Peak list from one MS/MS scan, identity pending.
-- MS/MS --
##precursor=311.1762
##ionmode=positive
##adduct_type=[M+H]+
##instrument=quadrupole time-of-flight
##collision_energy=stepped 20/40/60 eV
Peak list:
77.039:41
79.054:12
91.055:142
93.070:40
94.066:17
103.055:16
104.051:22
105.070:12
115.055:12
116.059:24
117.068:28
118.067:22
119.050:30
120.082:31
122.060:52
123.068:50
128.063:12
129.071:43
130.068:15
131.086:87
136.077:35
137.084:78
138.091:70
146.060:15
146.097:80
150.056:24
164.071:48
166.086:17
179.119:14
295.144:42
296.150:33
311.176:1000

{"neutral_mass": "310.1681", "precursor_ion": "C19H23N2O2+", "fragments": "146.097 C10H12N+, 138.091 C8H12NO+, 137.084 C8H11NO+, 131.086 C10H11+, 91.055 C7H7+", "diagnostic_ions": "91.055 = benzyl/tropylium; 77.039 = phenyl", "formula": "C19H22N2O2", "rdbe": "10", "groups": "amide; phenol; benzene ring; pyridine; pyrrolidine", "smiles": "CC(C)c1cc(C(=O)N2CCC(c3ccccc3)C2)cc(O)n1"}
